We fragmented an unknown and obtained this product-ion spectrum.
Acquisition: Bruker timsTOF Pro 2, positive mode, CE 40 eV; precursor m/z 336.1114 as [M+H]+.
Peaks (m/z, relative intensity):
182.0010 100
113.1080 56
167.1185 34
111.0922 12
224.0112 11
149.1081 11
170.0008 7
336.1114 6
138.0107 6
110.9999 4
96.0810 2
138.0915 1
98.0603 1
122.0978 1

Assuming [M+H]+, subtracting the adduct gives 336.1114 - 1.0073 = 335.1041 Da for the neutral.
Candidates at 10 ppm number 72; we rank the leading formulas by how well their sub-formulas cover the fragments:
C16H18ClN3O3 +1.4 ppm, 100%
C15H18N3O4P +1.9 ppm, 100%
C14H14FN5O4 +3.4 ppm, 100%
C11H19Cl2N7O +3.9 ppm, 100%
C12H16F3N5OS +4.1 ppm, 100%
Spectrum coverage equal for C16H18ClN3O3 and C15H18N3O4P. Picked C16H18ClN3O3, +1.4 ppm, RDBE 9.
The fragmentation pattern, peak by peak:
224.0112 C10H7ClNO3+, loss of C6H12N2
182.0010 C8H5ClNO2+, loss of C8H14N2O
167.1185 C9H15N2O+, loss of C7H4ClNO2
113.1080 C6H13N2+, loss of C10H6ClNO3
111.0922 C6H11N2+, loss of C10H8ClNO3
Verdict: O=C(CCn1c(=O)oc2cc(Cl)ccc21)N1CC2CNCC2C1 (formula C16H18ClN3O3).
